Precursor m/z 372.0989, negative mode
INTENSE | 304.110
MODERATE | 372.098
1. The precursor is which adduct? [M]-
2. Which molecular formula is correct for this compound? C18H17ClN4O3
3. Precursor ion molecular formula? C18H17ClN4O3-
4. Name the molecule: 2-{3-[3-(4-CHLOROPHENYL)-1,2,4-OXADIAZOL-5-YL]-2-OXO-1,2-DIHYDROPYRIDIN-1-YL}-N-(PROPAN-2-YL)ACETAMIDE
5. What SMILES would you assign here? c1cc(Cl)ccc1-c1noc(-c2cccn(CC(=O)NC(C)C)c2=O)n1
6. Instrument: Orbitrap ID-X
7. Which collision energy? NCE 15%
